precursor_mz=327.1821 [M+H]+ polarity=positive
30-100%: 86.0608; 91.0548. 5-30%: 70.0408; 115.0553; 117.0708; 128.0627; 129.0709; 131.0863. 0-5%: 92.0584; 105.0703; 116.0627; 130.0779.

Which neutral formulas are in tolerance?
C18H22N4O2 (+1.7 ppm), C16H27N2O3P (-3.4 ppm), C10H26N6O4S (+3.7 ppm); 34 CHNOPSFCl formulas within 10 ppm
What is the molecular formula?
C18H22N4O2
Can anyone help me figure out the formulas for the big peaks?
91.0548 C7H7+; 86.0608 C4H8NO+; 70.0408 C2H4N3+
Can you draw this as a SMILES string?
O=C(CC1CC1Cc1ccccc1)N1CCOCC1c1nc[nH]n1
Which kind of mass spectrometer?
Bruker timsTOF Pro 2
Which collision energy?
60 eV
Collision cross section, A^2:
171.1
